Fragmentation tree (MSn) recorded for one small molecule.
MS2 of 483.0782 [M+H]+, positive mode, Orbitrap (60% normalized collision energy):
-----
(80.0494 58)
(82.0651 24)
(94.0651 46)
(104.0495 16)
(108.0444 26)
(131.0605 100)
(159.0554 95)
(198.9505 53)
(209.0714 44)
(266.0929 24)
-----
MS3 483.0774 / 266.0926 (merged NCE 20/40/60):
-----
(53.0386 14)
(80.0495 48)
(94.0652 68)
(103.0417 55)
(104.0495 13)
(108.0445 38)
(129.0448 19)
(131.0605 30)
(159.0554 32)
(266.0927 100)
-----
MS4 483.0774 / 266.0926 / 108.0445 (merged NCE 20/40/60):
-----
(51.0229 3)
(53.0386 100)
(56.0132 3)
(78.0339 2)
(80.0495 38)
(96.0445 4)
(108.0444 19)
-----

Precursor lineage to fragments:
C21H20BrN6O3+, minus C6H8BrN3O gives C15H12N3O2+, minus C9H6N2O gives C6H6NO+
1. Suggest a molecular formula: C21H19BrN6O3
2. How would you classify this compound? Carboxylic acids and derivatives / Amino acids, peptides, and analogues
3. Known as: Complement factor D-IN-1
4. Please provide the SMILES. NC(=O)c1nn(CC(=O)N2C(C(=O)Nc3cccc(Br)n3)CC3CC32)c2ccccc12
